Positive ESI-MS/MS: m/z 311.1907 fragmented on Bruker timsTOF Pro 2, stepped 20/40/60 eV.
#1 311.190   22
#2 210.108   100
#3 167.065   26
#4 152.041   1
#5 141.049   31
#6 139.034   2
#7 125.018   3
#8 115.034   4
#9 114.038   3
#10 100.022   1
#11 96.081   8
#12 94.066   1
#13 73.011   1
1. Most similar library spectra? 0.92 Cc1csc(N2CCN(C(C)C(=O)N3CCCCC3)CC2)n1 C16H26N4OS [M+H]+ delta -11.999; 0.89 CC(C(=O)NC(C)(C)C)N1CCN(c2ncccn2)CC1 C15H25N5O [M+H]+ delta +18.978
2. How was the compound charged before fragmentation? [M+H]+
3. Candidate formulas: C16H32Cl2O (+1.3 ppm), C15H26N4OS (+2.2 ppm), C14H31ClN2OS (-3.7 ppm); 20 CHNOPSFCl formulas within 10 ppm
4. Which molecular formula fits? C15H26N4OS
5. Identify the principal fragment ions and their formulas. 210.108 C10H16N3S+; 167.065 C8H11N2S+; 141.049 C6H9N2S+; 115.034 C4H7N2S+; 96.081 C6H10N+
6. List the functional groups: amide; tertiary amine; piperazine; thiazole
7. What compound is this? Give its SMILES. CCN(CC)C(=O)C(C)N1CCN(c2nc(C)cs2)CC1
